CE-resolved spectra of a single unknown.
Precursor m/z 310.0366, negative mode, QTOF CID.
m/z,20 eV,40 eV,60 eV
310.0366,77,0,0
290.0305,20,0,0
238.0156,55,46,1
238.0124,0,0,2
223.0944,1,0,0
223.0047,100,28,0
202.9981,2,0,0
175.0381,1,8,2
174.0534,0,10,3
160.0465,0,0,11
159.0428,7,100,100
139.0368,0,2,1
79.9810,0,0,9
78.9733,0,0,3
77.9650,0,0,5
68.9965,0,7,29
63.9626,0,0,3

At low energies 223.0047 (C8H6F3O2S-) dominates the spectrum; 159.0428 (C8H6F3-) does so at high energies.
Ion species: [M-H]-. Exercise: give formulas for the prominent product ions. 290.0305 C11H10F2NO4S-, 238.0156 C8H7F3NO2S-, 223.0047 C8H6F3O2S-, 159.0428 C8H6F3-, 68.9965 CF3-. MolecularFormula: C11H12F3NO4S. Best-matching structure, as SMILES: CC(NS(=O)(=O)c1ccc(CC(F)(F)F)cc1)C(=O)O.
